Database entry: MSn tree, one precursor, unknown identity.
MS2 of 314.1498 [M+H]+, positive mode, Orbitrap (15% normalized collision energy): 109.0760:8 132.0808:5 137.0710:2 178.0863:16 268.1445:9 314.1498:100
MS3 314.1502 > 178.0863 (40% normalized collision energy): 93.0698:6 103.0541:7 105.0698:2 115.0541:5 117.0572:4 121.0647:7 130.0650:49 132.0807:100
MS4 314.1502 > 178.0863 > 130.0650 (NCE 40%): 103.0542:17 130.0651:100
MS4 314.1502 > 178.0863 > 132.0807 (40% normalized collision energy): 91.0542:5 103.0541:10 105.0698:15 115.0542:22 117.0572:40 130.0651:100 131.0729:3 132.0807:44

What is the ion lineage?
C17H20N3O3+ -(C7H8N2O)-> C10H12NO2+ -(CH4O2)-> C9H8N+
C17H20N3O3+ -(C7H8N2O)-> C10H12NO2+ -(CH2O2)-> C9H10N+
FORMULA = C17H19N3O3
SMILES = c12ccccc1CN(C(=O)Cc1c(C)n[nH]c1C)CC2C(=O)O
